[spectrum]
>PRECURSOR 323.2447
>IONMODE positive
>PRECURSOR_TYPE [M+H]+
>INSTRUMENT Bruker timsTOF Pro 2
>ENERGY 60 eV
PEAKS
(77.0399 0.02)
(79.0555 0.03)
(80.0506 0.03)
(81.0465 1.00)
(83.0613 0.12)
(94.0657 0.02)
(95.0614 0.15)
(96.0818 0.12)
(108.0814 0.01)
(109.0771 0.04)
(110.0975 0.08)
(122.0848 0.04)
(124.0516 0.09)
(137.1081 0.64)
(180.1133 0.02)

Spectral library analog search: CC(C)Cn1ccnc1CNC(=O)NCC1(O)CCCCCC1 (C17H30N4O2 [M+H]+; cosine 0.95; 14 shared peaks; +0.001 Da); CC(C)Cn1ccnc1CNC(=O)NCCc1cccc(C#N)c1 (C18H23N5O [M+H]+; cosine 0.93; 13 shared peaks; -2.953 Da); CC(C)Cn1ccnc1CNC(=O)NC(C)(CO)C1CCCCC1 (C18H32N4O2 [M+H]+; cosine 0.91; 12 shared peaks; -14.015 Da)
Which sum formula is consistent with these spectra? C17H30N4O2
Major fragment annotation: 137.1081 C8H13N2+; 124.0516 C5H6N3O+; 122.0848 C7H10N2+; 110.0975 C7H12N+; 96.0818 C6H10N+; 95.0614 C5H7N2+; 83.0613 C4H7N2+; 81.0465 C4H5N2+
Give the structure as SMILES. CC(C)Cn1ccnc1CNC(=O)NC1CC(C)(C)OC1(C)C
What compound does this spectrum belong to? 3-{[1-(2-methylpropyl)-1H-imidazol-2-yl]methyl}-1-(2,2,5,5-tetramethyloxolan-3-yl)urea
